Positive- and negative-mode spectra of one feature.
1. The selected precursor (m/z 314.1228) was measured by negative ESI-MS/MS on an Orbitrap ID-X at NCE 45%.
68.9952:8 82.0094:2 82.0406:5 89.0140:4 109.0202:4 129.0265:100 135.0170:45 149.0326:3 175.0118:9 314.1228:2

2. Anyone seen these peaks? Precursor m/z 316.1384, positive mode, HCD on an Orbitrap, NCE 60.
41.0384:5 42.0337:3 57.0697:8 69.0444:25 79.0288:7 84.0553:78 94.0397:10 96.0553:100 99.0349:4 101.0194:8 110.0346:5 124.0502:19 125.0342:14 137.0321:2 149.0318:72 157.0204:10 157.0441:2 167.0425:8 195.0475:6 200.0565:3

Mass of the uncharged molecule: 315.1301 from 314.1228 as [M-H]-, 315.1311 from 316.1384 as [M+H]+.
What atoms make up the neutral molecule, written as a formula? C13H16F3N5O. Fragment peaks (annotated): from the [M+H]+ precursor, 149.0318 C5H4F3N2+; 124.0502 C5H6N3O+; 96.0553 C4H6N3+; 84.0553 C3H6N3+; 69.0444 C3H5N2+. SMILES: CCCCn1nccc1NC(=O)Cn1ccc(C(F)(F)F)n1.
